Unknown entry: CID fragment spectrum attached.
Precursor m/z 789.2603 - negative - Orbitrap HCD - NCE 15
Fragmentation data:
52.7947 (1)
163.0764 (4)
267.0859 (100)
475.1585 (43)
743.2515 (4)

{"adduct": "[M+HCOO]-", "neutral_losses": "CH2O2 (formic acid from the adduct) to 743.2515", "formula": "C37H44O16", "smiles": "CC(=O)OC(C)C(O)(Cc1ccc(O)cc1)C(=O)OC(C)C(O)(Cc1ccc(O)cc1)C(=O)OCc1ccc(OC2OC(CO)C(O)C(O)C2O)cc1"}
